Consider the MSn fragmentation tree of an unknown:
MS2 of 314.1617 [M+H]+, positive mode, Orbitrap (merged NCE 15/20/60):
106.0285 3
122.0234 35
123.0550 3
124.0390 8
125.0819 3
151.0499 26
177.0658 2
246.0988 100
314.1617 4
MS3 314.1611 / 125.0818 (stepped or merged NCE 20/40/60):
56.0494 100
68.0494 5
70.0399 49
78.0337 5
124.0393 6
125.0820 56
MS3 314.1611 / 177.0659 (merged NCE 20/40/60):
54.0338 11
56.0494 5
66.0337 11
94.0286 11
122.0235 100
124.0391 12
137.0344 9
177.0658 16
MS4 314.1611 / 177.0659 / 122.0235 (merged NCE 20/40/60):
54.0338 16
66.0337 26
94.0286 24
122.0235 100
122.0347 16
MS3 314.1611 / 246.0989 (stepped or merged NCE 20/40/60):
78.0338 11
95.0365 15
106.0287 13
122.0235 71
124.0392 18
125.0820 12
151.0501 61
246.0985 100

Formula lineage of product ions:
C16H20N5O2+, minus C11H11NO2 gives C5H9N4+
C16H20N5O2+, minus C7H11N3 gives C9H9N2O2+, minus C3H5N gives C6H4NO2+
C16H20N5O2+, minus C5H8 gives C11H12N5O2+
{"formula": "C16H19N5O2", "smiles": "C1CCC(Oc2ccc(C(=O)N3CC(n4nccn4)C3)cn2)C1"}
